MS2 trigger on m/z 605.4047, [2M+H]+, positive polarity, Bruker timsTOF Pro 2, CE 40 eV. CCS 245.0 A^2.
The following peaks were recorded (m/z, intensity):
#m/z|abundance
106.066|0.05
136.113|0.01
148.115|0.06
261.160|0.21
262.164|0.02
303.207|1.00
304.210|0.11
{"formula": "C18H26N2O2", "fragments": "303.207 C18H27N2O2+; 261.160 C15H21N2O2+; 106.066 C7H8N+", "smiles": "CC(C)Nc1cccc(CNC(=O)C2(C)CC3CCC2O3)c1"}
